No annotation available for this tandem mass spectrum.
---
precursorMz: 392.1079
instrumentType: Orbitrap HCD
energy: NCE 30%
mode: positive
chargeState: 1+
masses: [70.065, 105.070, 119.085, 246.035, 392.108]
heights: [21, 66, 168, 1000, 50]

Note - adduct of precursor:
[M+H]+
Mass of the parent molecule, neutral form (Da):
391.1009
What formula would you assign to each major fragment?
246.035 C10H13ClNO2S+; 119.085 C9H11+; 105.070 C8H9+
List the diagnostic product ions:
70.065 = pyrrolinium (proline/pyrrolidine immonium)
Top-ranked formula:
C20H22ClNO3S
In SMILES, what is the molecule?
C1C(S(=O)(=O)c2ccc(Cl)cc2)CCN1C(=O)CCc1ccccc1C
